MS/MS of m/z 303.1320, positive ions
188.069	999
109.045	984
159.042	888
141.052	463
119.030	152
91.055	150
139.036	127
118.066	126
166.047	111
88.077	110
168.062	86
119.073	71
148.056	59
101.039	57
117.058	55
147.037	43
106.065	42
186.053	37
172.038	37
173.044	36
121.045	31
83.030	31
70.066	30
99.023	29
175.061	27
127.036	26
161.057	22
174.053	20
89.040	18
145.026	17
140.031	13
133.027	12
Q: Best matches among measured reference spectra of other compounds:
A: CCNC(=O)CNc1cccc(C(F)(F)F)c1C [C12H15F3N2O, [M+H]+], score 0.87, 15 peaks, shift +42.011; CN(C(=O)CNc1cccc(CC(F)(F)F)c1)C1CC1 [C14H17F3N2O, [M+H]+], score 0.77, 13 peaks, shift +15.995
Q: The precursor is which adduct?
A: [M+H]+
Q: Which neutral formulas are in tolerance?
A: C7H17F3N8S (-0.6 ppm), C9H15FN8O3 (-1.3 ppm), C14H17F3N2O2 (+1.7 ppm); 38 CHNOPSFCl formulas within 10 ppm
Q: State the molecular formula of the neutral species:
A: C14H17F3N2O2
Q: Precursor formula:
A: C14H18F3N2O2+
Q: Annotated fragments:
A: 188.069 C9H9F3N+; 159.042 C8H6F3+; 88.077 C4H10NO+
Q: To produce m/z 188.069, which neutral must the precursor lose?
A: C5H9NO2
Q: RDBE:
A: 6
Q: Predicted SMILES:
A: Cc1ccc(C(F)(F)F)cc1NCC(=O)N1CCOCC1
Q: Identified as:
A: 2-{[2-methyl-5-(trifluoromethyl)phenyl]amino}-1-(morpholin-4-yl)ethan-1-one
Q: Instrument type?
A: Bruker timsTOF Pro 2
Q: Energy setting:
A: 60 eV
Q: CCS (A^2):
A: 168.2
